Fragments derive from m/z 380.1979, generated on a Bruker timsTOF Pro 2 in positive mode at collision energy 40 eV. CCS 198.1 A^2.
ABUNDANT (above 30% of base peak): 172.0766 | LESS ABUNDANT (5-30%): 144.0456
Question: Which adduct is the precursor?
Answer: [M+H]+
Question: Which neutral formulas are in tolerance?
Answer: C15H30F4NO3P (+1.8 ppm), C22H25N3O3 (+2.7 ppm), C16H30FN3O4S (-9.2 ppm); 56 CHNOPSFCl formulas within 10 ppm
Question: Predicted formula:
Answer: C22H25N3O3
Question: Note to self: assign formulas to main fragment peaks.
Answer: 172.0766 C11H10NO+, 144.0456 C9H6NO+
Question: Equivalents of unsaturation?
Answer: 12
Question: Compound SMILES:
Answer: CCn1cc(C(=O)N2CCC(NC(=O)c3ccoc3C)CC2)c2ccccc21
